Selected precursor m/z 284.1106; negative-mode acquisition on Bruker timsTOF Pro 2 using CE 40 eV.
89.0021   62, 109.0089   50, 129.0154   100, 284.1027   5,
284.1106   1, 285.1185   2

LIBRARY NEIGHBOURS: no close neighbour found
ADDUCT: [M-H]-
FORMULA: C14H17F2NO3
FRAGMENTS: 129.0154 C6H3F2O-; 89.0021 C6HO-
SMILES: O=C(NCCC1CCCCO1)c1c(F)ccc(O)c1F
NAME: 2,6-difluoro-3-hydroxy-N-[2-(oxan-2-yl)ethyl]benzamide
